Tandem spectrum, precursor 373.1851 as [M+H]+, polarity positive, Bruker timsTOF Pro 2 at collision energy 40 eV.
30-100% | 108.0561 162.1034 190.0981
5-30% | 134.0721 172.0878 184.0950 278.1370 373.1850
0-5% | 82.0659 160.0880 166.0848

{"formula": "C17H23F3N4O2", "groups": "amide; alcohol; aniline nitrogen; piperidine; trifluoromethyl", "smiles": "O=C(C1CCN(c2cnccn2)CC1)N1CCCC(O)(C(F)(F)F)CC1", "name": "1-[1-(pyrazin-2-yl)piperidine-4-carbonyl]-4-(trifluoromethyl)azepan-4-ol"}
